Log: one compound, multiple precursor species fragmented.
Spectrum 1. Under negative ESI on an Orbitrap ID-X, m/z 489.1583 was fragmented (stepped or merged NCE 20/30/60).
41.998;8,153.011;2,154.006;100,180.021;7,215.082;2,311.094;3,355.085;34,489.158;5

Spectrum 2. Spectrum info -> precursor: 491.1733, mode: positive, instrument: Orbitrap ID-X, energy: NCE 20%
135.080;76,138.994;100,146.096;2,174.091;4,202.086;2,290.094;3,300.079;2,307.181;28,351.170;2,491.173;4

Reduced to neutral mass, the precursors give 490.1656 from 489.1583 as [M-H]-, 490.1660 from 491.1733 as [M+H]+.
FORMULA	C28H27ClN2O4
FRAGMENTS	from the [M-H]- precursor, 355.085 C19H16ClN2O3-; 311.094 C18H16ClN2O-; 41.998 CNO-
SMILES	c1(CCN(C(=O)c2ccc(Cl)cc2)C2CC(=O)N(c3ccc(CC)cc3)C2=O)ccc(OC)cc1
